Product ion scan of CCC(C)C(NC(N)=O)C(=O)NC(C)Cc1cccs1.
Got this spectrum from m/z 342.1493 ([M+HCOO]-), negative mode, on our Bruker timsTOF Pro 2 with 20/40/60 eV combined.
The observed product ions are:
```text
(96.004 | 4)
(97.012 | 14)
(129.103 | 4)
(155.119 | 6)
(253.138 | 100)
(296.144 | 23)
```
CCS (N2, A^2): 179.4
